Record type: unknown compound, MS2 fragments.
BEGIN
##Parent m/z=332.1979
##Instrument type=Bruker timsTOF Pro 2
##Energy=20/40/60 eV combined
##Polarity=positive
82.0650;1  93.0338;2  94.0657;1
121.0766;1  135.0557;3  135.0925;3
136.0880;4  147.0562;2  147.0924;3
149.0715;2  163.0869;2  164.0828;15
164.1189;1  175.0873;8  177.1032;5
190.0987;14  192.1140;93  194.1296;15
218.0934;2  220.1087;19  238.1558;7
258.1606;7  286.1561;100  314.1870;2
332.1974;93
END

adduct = [M+H]+
formula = C18H25N3O3
name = ethyl 2-[1-(cyclopent-3-ene-1-carbonyl)piperidin-4-yl]-4-methyl-1H-imidazole-5-carboxylate
smiles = CCOC(=O)c1[nH]c(C2CCN(C(=O)C3CC=CC3)CC2)nc1C
